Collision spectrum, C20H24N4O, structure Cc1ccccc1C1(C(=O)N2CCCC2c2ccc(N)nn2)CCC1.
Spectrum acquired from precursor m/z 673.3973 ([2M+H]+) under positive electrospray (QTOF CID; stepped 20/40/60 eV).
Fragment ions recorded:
m/z (Th) = 117.0708 145.1019 148.0873 165.1145 337.2022
Intensity = 2 15 13 7 100
Collision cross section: 261.3
